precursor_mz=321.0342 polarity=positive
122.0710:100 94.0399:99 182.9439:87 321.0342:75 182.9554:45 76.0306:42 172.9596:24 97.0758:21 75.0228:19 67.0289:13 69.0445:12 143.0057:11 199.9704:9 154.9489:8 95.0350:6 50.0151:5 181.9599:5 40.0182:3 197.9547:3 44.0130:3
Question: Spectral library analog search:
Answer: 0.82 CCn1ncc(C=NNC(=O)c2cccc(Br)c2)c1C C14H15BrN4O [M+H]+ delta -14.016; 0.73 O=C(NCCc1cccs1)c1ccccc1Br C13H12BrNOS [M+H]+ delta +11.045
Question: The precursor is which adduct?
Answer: [M+H]+
Question: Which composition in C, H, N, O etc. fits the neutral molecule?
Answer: C13H13BrN4O
Question: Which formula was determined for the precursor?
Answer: C13H14BrN4O+
Question: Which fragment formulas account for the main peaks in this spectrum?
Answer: 182.9439 C7H4BrO+; 122.0710 C6H8N3+; 97.0758 C5H9N2+; 94.0399 C4H4N3+; 76.0306 C6H4+; 75.0228 C6H3+; 69.0445 C3H5N2+; 67.0289 C3H3N2+
Question: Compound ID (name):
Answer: 4-bromo-N'-[(1-ethyl-1H-pyrazol-4-yl)methylene]benzohydrazide
Question: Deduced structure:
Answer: CCn1cc(C=NNC(=O)c2ccc(Br)cc2)cn1
Question: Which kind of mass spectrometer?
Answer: Orbitrap ID-X, MSn scans merged into one pseudo-MS2
Question: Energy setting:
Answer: stepped or merged NCE 20/30/40/60
